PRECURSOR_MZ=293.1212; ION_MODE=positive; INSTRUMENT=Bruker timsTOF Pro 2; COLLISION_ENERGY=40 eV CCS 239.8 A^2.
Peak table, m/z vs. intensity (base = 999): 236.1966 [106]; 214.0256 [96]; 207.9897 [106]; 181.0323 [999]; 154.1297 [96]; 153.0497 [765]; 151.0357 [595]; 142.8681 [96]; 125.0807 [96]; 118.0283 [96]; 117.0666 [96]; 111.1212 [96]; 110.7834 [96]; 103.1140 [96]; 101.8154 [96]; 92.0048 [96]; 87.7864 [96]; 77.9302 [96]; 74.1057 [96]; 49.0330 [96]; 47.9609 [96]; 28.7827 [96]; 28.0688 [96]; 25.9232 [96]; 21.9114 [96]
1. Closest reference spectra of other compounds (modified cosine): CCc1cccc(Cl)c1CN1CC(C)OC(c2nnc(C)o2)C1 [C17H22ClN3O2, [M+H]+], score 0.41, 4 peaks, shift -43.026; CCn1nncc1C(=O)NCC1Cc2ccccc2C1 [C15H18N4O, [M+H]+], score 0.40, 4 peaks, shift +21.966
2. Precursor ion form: [M+H]+
3. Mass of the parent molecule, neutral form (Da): 292.1136
4. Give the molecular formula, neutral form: C14H14F2N4O
5. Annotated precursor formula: C14H15F2N4O+
6. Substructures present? urea, benzene ring, pyrazole, aryl fluoride
7. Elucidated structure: c12c(F)ccc(F)c1CCN(C(=O)NCc1cc[nH]n1)C2
8. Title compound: 5,8-difluoro-N-[(1H-pyrazol-3-yl)methyl]-1,2,3,4-tetrahydroisoquinoline-2-carboxamide
